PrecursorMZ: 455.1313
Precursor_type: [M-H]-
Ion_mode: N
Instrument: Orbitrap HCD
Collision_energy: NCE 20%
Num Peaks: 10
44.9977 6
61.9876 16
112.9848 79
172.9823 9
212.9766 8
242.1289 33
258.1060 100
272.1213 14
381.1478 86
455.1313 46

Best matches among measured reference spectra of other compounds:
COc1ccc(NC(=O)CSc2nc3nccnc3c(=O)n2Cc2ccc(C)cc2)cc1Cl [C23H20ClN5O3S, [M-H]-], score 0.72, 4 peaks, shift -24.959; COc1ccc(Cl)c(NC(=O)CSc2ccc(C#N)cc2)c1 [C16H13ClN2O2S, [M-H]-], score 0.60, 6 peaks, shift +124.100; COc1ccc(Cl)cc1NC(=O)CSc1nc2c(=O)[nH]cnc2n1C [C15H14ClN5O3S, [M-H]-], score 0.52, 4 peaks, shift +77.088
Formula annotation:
C23H25ClN4O2S
Functional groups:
amide; methoxy; tertiary amine; thioether; benzene ring; piperidine; aryl chloride
Inferred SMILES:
COc1ccc(NC(=O)CSC2=NC3(CCN(C)CC3)N=C2c2ccccc2)cc1Cl
